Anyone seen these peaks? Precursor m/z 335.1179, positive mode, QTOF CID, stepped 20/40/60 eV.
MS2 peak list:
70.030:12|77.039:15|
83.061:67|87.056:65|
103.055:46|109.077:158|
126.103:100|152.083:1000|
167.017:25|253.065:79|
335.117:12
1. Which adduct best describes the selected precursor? [M+H]+
2. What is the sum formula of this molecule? C15H18N4O3S
3. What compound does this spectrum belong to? 1-(1,1-dioxo-2,3-dihydro-1lambda6-benzothiophen-3-yl)-3-[2-(4-methyl-1H-pyrazol-1-yl)ethyl]urea
4. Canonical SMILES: Cc1cnn(CCNC(=O)NC2CS(=O)(=O)c3ccccc32)c1
